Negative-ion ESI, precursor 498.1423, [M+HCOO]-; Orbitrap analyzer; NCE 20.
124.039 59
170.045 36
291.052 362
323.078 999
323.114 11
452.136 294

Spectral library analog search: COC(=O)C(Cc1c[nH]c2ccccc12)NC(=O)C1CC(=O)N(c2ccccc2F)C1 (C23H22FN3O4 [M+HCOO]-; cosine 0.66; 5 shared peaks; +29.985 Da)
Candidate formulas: C15H30Cl2FN3O7 (-0.9 ppm), C16H28ClN5O6S (-1.7 ppm), C16H31Cl2F2N3O3S (+2.1 ppm), C24H24ClN3O4 (-3.2 ppm), C17H30Cl2N5O3P (-4.9 ppm); 122 CHNOPSFCl formulas within 5 ppm
Formula: C24H24ClN3O4
Formula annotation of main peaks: 452.136 C24H23ClN3O4-, 323.078 C15H16ClN2O4-, 291.052 C14H12ClN2O3-, 170.045 C7H8NO4-, 124.039 C6H6NO2-
Class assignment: Hybrid peptides
Structure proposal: COC(=O)C(Cc1c[nH]c2ccccc12)NC(=O)C1CC(=O)N(Cc2ccc(Cl)cc2)C1
